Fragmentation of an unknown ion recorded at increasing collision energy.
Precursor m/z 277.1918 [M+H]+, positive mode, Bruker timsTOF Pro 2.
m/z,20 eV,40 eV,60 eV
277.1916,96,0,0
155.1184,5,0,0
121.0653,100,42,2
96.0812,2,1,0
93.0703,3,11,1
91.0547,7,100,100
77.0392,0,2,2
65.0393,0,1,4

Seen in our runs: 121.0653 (C8H9O+) tops the low-energy scan, 91.0547 (C7H7+) tops the high-energy scan.
Which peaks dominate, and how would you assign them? 121.0653 C8H9O+; 93.0703 C7H9+; 91.0547 C7H7+. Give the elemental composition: C16H24N2O2. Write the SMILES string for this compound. O=C(N)CC1CCCN(Cc2ccccc2OC)CC1.
